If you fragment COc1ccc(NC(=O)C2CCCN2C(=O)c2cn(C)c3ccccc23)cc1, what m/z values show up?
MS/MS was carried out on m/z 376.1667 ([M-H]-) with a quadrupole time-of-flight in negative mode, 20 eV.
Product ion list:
107.0385; 20 "C6H5NO-"
122.0614; 18 "C7H8NO-"
134.0254; 5 "C7H4NO2-"
227.1188; 7 "C14H15N2O-"
253.0984; 100 "C15H13N2O2-"
361.1424; 6 "C21H19N3O3-"
376.1672; 65 "C22H22N3O3-"
Ion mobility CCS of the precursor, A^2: 198.2
